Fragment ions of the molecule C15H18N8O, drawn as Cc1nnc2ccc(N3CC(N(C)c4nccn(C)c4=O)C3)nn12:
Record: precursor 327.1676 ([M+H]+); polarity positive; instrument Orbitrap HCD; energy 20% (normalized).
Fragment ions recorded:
strong (>30%): 327.167 164.082 188.093
medium (5-30%): 178.098 270.110
weak (<5%): 166.097 140.082 227.053 218.104 296.126
